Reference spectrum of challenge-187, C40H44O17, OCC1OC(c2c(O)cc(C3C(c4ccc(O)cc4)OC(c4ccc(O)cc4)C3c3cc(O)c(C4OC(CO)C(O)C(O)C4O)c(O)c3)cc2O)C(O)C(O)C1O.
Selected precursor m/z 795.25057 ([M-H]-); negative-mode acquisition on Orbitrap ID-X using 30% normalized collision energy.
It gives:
87.04479[0.18]
121.02913[0.37]
232.97426[0.18]
433.12860[0.28]
555.16528[1.00]
